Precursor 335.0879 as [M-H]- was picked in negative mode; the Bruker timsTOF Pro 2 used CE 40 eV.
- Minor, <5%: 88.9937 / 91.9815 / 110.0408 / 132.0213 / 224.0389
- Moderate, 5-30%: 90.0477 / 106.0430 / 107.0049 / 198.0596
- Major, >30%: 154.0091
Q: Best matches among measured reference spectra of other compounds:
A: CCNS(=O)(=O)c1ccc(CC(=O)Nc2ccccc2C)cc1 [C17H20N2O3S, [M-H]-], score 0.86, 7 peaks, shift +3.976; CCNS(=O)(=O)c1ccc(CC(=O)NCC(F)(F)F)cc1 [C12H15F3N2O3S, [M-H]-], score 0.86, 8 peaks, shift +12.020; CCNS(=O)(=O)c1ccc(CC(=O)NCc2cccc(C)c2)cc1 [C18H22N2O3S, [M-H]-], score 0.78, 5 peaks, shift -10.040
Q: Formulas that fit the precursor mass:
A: C11H21ClN6S2 (-1.7 ppm), C16H17FN2O3S (+2.3 ppm), C10H22ClFN2O5S (+8.9 ppm); 94 CHNOPSFCl formulas within 10 ppm
Q: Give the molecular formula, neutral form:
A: C16H17FN2O3S
Q: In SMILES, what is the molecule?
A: CCNS(=O)(=O)c1ccc(CC(=O)Nc2cccc(F)c2)cc1
